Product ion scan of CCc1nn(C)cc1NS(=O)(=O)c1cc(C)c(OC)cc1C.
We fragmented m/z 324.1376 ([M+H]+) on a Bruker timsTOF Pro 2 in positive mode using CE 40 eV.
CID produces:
<peakList>
<pt mass="124.0878" abundance="100" ann="C6H10N3+"/>
<pt mass="84.0686" abundance="94"/>
<pt mass="125.0952" abundance="43"/>
<pt mass="70.0529" abundance="41"/>
<pt mass="110.0723" abundance="41" ann="C5H8N3+"/>
<pt mass="69.0449" abundance="21"/>
<pt mass="135.0814" abundance="20" ann="C9H11O+"/>
<pt mass="83.0607" abundance="9" ann="C4H7N2+"/>
<pt mass="121.0659" abundance="7" ann="C8H9O+"/>
<pt mass="107.0609" abundance="6" ann="C6H7N2+"/>
<pt mass="105.0710" abundance="5" ann="C8H9+"/>
<pt mass="93.0453" abundance="5" ann="C5H5N2+"/>
</peakList>
